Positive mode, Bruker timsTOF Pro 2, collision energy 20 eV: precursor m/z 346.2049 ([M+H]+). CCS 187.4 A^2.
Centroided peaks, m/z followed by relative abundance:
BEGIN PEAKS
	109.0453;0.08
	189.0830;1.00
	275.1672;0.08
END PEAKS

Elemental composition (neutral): C18H24FN5O. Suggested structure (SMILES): CCNC(=O)N1CCC(NCc2cnn(Cc3ccc(F)cc3)c2)C1.
